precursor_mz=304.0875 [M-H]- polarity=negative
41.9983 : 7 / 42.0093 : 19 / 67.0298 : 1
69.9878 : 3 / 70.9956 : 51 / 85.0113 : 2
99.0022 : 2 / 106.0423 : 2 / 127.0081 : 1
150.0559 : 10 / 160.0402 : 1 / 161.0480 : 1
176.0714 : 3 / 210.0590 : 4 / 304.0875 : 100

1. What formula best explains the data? C13H15N5O2S
2. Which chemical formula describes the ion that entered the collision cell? C13H14N5O2S-
3. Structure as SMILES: COc1ccc(C(=O)N2CCSCC2c2nn[nH]n2)cc1
4. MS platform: Orbitrap ID-X, MSn scans merged into one pseudo-MS2
5. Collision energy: NCE 20/30/40/60 merged
